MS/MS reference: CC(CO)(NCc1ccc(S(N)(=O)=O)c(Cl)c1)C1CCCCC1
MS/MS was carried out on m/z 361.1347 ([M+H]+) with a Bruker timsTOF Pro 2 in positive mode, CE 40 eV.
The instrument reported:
masses: [67.055,79.055,81.071,83.086,95.087,123.000,123.117,140.027,141.014,156.022,203.989,221.015]
heights: [4,7,46,2,2,33,15,100,31,7,52,3]
annotation: ["C5H7+","C6H7+","C6H9+","C6H11+","C7H11+","C7H4Cl+","C9H15+","C7H7ClN+",null,null,"C7H7ClNO2S+",null]
